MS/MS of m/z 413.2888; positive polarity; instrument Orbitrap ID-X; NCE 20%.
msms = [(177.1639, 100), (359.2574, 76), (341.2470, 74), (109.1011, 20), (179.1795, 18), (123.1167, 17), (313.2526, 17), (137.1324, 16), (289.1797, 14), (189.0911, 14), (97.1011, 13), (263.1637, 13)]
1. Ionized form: [M+H]+
2. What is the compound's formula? C23H40O6
3. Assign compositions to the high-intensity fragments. 359.2574 C23H35O3+, 341.2470 C23H33O2+, 177.1639 C13H21+
4. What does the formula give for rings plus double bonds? 4
5. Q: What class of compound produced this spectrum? Diterpenoids
6. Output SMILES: CC(=CC(C)CC(CO)CC(C)CC(C)C(C)O)C=C(CC(C)C(=O)O)C(=O)O
